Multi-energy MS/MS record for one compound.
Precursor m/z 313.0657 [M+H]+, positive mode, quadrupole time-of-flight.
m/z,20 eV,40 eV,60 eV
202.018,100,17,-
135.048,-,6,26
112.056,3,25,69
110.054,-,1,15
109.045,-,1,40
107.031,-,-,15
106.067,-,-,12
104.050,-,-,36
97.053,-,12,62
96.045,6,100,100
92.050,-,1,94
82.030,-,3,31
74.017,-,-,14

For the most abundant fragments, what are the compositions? 202.018 C7H8NO4S+, 112.056 C6H7FN+, 109.045 C7H6F+, 97.053 C5H7NO+, 92.050 C6H6N+. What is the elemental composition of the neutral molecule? C13H13FN2O4S. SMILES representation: Cc1cc(CS(=O)(=O)CC(=O)Nc2ccccc2F)no1.
